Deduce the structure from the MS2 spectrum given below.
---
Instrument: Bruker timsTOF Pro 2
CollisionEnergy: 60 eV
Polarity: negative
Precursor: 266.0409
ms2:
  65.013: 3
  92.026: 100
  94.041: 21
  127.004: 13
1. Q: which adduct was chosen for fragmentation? [M-H]-
2. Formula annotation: C11H10FN3O2S
3. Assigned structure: Cc1c(F)cccc1S(=O)(=O)Nc1ncccn1
